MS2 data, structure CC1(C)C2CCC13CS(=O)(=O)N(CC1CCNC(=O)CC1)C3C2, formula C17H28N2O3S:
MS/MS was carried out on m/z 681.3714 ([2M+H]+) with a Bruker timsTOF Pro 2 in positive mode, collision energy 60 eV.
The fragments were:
126.0918 46
135.0440 3
135.1148 3
135.1191 10
143.1165 3
153.1034 2
341.1896 100
